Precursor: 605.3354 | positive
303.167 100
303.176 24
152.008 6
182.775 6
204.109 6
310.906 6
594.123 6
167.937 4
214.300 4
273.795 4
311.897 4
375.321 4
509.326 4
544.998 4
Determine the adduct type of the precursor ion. [2M+H]+
What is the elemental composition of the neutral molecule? C17H22N2O3
What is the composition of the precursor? C34H45N4O6+
Which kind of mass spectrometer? Bruker timsTOF Pro 2
CE: 20 eV
CCS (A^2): 235.1
